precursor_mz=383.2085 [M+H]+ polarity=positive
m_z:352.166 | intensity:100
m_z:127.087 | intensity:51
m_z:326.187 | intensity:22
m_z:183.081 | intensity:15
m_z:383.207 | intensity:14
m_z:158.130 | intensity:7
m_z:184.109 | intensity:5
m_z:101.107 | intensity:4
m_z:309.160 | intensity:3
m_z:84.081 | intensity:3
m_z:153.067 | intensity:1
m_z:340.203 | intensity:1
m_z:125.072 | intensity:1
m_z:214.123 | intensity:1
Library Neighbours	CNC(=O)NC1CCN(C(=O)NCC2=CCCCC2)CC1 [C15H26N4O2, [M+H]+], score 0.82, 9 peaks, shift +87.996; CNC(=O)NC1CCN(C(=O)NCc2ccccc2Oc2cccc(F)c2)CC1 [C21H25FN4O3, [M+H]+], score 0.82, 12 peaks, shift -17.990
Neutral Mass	382.2005
Candidate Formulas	C21H26N4O3 (+1.9 ppm), C19H28F2N4S (+2.5 ppm), C13H31ClN8OS (-4.7 ppm), C18H32F2O4S (+6.0 ppm), C16H24F2N8O (-7.6 ppm); 62 CHNOPSFCl formulas within 10 ppm
Formula	C21H26N4O3
Fragments	352.166 C20H22N3O3+; 326.187 C19H24N3O2+; 309.160 C19H21N2O2+; 184.109 C8H14N3O2+; 183.081 C13H11O+; 158.130 C7H16N3O+; 127.087 C6H11N2O+; 101.107 C5H13N2+
Neutral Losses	CH5N (methylamine) to 352.166
Diagnostic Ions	84.081 = tetrahydropyridinium (piperidine type)
Smiles	c1ccccc1Oc1cccc(CNC(=O)N2CCC(NC(=O)NC)CC2)c1
Instrument	Bruker timsTOF Pro 2
Collision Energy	20 eV
Ccs	183.8
